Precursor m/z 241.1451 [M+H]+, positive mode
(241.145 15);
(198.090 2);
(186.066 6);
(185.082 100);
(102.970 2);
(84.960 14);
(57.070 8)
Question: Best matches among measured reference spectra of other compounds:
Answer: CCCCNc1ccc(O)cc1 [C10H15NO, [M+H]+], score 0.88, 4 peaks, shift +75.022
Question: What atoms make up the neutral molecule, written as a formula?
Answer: C14H16N4
Question: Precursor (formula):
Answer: C14H17N4+
Question: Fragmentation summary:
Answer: 185.082 C10H9N4+; 57.070 C4H9+
Question: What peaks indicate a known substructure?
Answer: 57.070 = butyl cation
Question: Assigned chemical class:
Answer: Quinolines and derivatives / Imidazoquinolines
Question: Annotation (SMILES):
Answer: CC(C)Cn1cnc2c(N)nc3ccccc3c21
Question: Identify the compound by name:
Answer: Imiquimod
Question: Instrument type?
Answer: Orbitrap ID-X
Question: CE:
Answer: 45% (normalized)
